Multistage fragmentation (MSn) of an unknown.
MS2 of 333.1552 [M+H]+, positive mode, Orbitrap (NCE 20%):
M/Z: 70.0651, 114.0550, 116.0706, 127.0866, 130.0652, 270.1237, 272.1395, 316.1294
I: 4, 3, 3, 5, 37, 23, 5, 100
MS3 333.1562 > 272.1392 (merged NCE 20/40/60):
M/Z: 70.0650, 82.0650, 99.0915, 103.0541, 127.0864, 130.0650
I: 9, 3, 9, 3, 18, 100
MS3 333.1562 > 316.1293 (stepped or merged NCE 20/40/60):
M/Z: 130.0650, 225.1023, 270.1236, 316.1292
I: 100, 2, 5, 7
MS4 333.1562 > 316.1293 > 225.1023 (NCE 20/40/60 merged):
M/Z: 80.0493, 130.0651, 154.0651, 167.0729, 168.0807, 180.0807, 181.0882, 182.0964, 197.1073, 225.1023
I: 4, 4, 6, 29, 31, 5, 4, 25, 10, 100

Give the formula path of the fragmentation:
C16H21N4O4+ -(CH3NO2)-> C15H18N3O2+
C16H21N4O4+ -(H3N)-> C16H18N3O4+ -(C2H5NO3)-> C14H13N2O+
Q: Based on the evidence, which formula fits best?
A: C16H20N4O4
Q: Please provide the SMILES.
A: NC(=O)NCCCC(NC(=O)Cn1ccc2ccccc21)C(=O)O
Q: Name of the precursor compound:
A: EiM08-11096
